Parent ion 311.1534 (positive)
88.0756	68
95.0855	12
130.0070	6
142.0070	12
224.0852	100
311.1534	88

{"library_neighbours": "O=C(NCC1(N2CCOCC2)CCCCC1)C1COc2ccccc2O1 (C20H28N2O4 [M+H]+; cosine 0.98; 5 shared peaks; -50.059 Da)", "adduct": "[M+H]+", "formula": "C14H22N4O2S", "precursor_ion": "C14H23N4O2S+", "rdbe": "6", "smiles": "O=C(NCC1(N2CCOCC2)CCCCC1)c1cnsn1", "instrument": "Orbitrap ID-X", "collision_energy": "20% (normalized)"}
